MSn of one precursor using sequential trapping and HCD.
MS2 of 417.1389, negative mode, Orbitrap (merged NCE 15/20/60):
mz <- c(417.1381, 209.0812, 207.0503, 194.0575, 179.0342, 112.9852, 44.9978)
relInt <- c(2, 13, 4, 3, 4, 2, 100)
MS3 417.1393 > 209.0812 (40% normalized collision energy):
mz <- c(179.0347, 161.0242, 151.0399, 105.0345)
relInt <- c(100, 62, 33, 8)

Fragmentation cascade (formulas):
C18H25O11- -(C7H12O7)-> C11H13O4-
adduct: [M+HCOO]-
formula: C17H24O9
smiles: C1(O)C(CO)OC(Oc2c(OC)cc(C=CCO)cc2OC)C(O)C1O
name: Syringin
reported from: Eleutherococcus senticosus, Viscum album, Magnolia obovata, Magnolia sieboldii and 78 more
